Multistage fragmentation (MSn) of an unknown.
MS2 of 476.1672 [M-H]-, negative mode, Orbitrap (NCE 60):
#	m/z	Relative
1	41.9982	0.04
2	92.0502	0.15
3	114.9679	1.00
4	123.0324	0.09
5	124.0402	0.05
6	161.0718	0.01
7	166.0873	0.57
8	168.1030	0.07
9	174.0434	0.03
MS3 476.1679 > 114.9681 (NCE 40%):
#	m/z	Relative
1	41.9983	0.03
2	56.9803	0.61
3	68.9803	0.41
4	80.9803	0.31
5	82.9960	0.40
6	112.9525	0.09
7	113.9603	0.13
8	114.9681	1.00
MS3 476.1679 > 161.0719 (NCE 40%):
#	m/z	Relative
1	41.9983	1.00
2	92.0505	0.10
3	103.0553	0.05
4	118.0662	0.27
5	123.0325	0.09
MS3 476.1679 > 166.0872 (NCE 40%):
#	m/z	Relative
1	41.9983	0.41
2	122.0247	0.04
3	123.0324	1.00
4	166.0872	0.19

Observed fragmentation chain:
C23H30N3O4S2- -(C19H27N3O4)-> C4H3S2-
C23H30N3O4S2- -(C14H21NO3S2)-> C9H9N2O-
C23H30N3O4S2- -(C14H18N2O2S2)-> C9H12NO2-
FORMULA	C23H31N3O4S2
NAME	batimastat
SMILES	CNC(=O)C(Cc1ccccc1)NC(=O)C(CC(C)C)C(CSc1cccs1)C(=O)NO
